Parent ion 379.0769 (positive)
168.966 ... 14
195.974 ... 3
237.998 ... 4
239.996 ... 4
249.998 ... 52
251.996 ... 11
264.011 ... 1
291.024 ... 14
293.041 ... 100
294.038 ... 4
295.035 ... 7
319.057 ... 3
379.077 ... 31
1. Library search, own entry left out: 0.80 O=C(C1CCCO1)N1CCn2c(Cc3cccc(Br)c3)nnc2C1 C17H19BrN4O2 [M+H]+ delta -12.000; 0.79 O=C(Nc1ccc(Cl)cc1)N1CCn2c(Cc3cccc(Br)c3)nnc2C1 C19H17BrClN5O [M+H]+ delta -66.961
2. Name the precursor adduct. [M+H]+
3. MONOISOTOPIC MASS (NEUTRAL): 378.0691
4. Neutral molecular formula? C16H19BrN4O2
5. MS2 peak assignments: 319.057 C14H16BrN4+, 293.041 C12H14BrN4+, 291.024 C12H12BrN4+, 249.998 C10H9BrN3+, 237.998 C9H9BrN3+, 168.966 C7H6Br+
6. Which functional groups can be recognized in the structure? amide, methoxy, benzene ring, aryl bromide
7. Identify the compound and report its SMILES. COC(C)C(=O)N1CCn2c(Cc3cccc(Br)c3)nnc2C1
8. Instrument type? Bruker timsTOF Pro 2
9. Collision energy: 40 eV
10. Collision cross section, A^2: 182.6
